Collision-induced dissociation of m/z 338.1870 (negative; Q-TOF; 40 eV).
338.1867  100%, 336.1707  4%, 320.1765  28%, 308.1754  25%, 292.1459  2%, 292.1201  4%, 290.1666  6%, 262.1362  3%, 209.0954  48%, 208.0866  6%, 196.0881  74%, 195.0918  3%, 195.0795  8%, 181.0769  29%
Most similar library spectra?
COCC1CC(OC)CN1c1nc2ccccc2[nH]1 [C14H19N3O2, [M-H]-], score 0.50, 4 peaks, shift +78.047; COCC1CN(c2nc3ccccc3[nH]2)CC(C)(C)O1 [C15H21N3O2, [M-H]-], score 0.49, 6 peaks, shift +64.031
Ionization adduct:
[M-H]-
Predicted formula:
C20H25N3O2
Assign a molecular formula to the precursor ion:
C20H24N3O2-
Annotate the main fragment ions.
320.1765 C20H22N3O-; 308.1754 C19H22N3O-; 292.1201 C18H16N2O2-; 290.1666 C19H20N3-; 262.1362 C17H16N3-; 208.0866 C13H10N3-; 196.0881 C12H10N3-; 181.0769 C12H9N2-
Which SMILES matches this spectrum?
Cc1cc(C)c2ncc(C#N)c(NCC3(CCO)CCOCC3)c2c1
